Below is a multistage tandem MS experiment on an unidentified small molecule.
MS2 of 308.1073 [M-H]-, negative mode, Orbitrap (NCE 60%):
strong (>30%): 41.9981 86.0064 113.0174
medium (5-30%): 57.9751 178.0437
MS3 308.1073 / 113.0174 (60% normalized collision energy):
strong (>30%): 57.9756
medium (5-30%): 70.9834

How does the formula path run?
C14H18N3O3S-, minus C10H13NO3 gives C4H5N2S-
Which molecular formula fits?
C14H19N3O3S
Tentative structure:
Cc1ncc(NC(=O)C(=O)NC2CC3CC(CO)CC32)s1
Which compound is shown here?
rac-N-[(1R,5R,6S)-3-(hydroxymethyl)bicyclo[3.2.0]heptan-6-yl]-N'-(2-methyl-1,3-thiazol-5-yl)ethanediamide
